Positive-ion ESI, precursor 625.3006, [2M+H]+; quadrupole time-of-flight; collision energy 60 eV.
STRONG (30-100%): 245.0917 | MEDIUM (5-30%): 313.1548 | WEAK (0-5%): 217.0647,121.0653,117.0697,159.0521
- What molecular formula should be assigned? C18H20N2O3
- Putative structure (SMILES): O=c1ccc(-c2ccc3c(c2)OCCCO3)nn1CC1CCC1
